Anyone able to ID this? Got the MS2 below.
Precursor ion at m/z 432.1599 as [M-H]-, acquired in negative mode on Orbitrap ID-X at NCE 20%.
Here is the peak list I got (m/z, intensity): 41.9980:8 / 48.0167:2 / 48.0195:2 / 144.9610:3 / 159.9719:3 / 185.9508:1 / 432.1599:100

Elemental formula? C23H29Cl2N3O
Annotation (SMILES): Clc1ccc(NC(=O)N(Cc2ccccc2)C2CCN(CCCC)CC2)cc1Cl
What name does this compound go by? NAcM-OPT
